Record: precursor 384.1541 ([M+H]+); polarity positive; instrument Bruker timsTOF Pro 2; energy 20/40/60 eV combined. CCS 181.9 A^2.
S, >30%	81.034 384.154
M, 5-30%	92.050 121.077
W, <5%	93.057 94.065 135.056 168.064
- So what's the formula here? C18H20F3N3O3
- Give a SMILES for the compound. CC(C)C(NC(=O)C(F)(F)F)C(=O)N(Cc1cccnc1)Cc1ccco1
